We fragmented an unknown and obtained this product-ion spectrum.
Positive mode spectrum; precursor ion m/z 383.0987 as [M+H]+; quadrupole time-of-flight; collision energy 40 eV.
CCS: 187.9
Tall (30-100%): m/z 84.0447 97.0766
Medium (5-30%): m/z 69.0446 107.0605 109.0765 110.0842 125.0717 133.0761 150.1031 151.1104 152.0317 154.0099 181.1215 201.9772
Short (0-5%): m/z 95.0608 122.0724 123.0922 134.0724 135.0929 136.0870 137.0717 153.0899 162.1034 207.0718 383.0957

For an [M+H]+ ion, the uncharged species has mass 383.0987 - 1.0073 = 382.0914 Da.
Accurate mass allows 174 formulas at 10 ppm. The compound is C16H16F2N4O3S (+0.8 ppm, 10 rings plus double bonds).
Main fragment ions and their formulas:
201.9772 C7H2F2NO2S+, loss of C9H15N3O
150.1031 C8H12N3+, loss of C8H5F2NO3S
110.0842 C6H10N2+, loss of C10H7F2N2O3S
109.0765 C6H9N2+, loss of C10H8F2N2O3S
97.0766 C5H9N2+, loss of C11H8F2N2O3S
84.0447 C4H6NO+, loss of C12H11F2N3O2S
69.0446 C3H5N2+, loss of C13H12F2N2O3S
Fragment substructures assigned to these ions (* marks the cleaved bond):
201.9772 *S(=O)(=O)c1c(F)cc(C#N)cc1F
110.0842 *C(*)c1cnn(CC)c1
109.0765 *C(*)c1cnn(CC)c1
97.0766 *c1cnn(CC)c1
We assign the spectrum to 4-cyano-N-[(2R,3S)-2-(1-ethyl-1H-pyrazol-4-yl)oxolan-3-yl]-2,6-difluorobenzene-1-sulfonamide, formula C16H16F2N4O3S, SMILES CCn1cc(C2OCCC2NS(=O)(=O)c2c(F)cc(C#N)cc2F)cn1.
